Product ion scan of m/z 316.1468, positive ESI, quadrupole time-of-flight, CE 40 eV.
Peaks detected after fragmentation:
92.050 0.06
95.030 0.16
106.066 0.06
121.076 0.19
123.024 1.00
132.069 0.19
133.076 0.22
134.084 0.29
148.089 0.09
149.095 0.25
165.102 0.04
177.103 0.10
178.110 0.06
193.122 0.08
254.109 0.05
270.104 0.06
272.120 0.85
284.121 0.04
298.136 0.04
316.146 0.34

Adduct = [M+H]+
Formula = C17H18FN3O2
Smiles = c1(C(=O)NCc2ccnc(N3CCOCC3)c2)cccc(F)c1
